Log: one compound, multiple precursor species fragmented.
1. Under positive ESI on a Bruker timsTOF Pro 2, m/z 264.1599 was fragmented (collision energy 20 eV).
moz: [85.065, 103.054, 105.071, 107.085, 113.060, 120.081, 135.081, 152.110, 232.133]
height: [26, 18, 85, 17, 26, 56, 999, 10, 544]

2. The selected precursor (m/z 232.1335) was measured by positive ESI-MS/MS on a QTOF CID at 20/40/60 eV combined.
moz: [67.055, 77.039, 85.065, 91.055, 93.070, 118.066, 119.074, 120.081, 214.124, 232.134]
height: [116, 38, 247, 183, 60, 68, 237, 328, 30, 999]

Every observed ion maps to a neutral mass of 263.1526 from 264.1599 as [M+H]+, 263.1524 from 232.1335 as [M+H-CH3OH]+.
Anyone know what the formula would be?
C15H21NO3
Note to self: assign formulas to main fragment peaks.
from the [M+H]+ precursor, 232.133 C14H18NO2+; 135.081 C9H11O+; 120.081 C8H10N+; 105.071 C8H9+
What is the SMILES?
COCc1ccc(CNC(=O)C2CCOCC2)cc1
